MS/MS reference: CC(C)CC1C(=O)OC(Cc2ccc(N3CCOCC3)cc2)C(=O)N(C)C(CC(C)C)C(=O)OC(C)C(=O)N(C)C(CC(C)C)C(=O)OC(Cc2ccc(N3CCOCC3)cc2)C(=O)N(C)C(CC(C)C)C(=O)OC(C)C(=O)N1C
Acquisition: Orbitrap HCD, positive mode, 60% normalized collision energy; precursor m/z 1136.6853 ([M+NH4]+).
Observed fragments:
(91.0543,7) = C7H7+
(100.1117,57)
(140.0706,11)
(172.1334,7)
(176.1070,100) = C11H14NO+
(182.1175,7)
(188.1072,7)
(216.1025,14)
(258.1367,11)
